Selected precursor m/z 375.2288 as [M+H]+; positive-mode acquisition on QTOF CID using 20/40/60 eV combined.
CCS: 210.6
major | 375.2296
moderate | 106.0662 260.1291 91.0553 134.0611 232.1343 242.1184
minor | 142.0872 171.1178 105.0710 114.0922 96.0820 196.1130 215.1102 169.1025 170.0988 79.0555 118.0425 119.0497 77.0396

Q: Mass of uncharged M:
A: 374.2206
Q: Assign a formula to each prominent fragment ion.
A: 260.1291 C15H18NO3+; 106.0662 C7H8N+; 91.0553 C7H7+
Q: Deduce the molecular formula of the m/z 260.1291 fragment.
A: C15H18NO3+
Q: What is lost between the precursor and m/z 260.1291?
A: C6H13NO
Q: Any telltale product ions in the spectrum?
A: 91.0553 = benzyl/tropylium
Q: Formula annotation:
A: C21H30N2O4
Q: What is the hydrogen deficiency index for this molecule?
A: 8
Q: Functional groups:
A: carboxylic acid; amide; tertiary amine; benzene ring; morpholine
Q: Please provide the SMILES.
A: CC1CN(Cc2ccc(C(=O)NC3CCC(C(=O)O)CC3)cc2)CC(C)O1
